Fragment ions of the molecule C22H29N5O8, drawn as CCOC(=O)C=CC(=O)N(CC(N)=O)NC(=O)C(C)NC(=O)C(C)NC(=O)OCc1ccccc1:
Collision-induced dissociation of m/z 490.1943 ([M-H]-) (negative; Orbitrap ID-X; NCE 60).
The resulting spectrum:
41.9982, 100
113.0354, 89
141.0666, 67
